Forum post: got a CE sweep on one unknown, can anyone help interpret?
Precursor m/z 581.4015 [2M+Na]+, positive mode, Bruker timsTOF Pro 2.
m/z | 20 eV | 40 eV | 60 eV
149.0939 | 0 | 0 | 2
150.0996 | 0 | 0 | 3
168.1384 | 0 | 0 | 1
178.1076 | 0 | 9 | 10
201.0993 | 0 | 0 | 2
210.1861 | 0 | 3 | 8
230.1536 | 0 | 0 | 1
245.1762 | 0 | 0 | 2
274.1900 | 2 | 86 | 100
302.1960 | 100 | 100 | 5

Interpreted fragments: 302.1960 C14H25N5NaO+
Molecular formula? C14H25N5O
Identify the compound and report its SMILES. CC(C)N(CCc1nn[nH]n1)C(=O)C1C(C)(C)C1(C)C
